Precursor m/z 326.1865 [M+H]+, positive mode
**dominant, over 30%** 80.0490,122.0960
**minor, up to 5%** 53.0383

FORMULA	C19H23N3O2
FRAGMENTS	122.0960 C8H12N+; 80.0490 C5H6N+
SMILES	CC(C)n1cccc1CNC(=O)COc1cccc2c1ccn2C
NAME	EiM08-38372
INSTRUMENT	Orbitrap ID-X
COLLISION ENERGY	60% (normalized)
